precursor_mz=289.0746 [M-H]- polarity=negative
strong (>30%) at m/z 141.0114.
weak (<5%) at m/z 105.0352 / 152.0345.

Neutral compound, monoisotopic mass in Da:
290.0822
Possible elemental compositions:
C12H19Cl2F3 (+1.0 ppm), C15H15ClN2O2 (-1.1 ppm), C9H15F4N2O2P (+4.0 ppm), C9H19FO7S (-5.8 ppm); 50 CHNOPSFCl formulas within 10 ppm
Deduce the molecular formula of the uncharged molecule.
C15H15ClN2O2
Structural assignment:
C(=O)(COc1ccc(Cl)cc1C)NCc1cccnc1
Chemical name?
2-(4-chloro-2-methylphenoxy)-N-[(pyridin-3-yl)methyl]acetamide
Which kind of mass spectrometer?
Bruker timsTOF Pro 2
Energy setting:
40 eV
CCS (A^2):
168.8
